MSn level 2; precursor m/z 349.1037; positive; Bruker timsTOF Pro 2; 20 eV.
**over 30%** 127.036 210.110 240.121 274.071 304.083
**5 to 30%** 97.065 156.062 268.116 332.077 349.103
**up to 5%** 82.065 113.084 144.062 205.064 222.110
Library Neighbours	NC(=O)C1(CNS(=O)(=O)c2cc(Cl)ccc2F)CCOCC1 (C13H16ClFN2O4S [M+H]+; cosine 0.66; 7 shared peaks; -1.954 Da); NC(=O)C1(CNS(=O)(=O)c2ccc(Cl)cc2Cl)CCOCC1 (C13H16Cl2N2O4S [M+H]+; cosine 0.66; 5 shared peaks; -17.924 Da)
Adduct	[M+H]+
Candidate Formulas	C10H22Cl2N4O5 (-0.9 ppm), C14H18F2N2O4S (+2.6 ppm), C25H13FO (+4.0 ppm); 111 CHNOPSFCl formulas within 10 ppm
Formula	C14H18F2N2O4S
Fragments	304.083 C13H16F2NO3S+; 274.071 C12H14F2NO2S+; 127.036 C7H5F2+
Neutral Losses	CH3NO (formamide (or NH3 + CO)) to 304.083
Rdbe	6
Smiles	NC(=O)C1(CNS(=O)(=O)Cc2c(F)cccc2F)CCOCC1
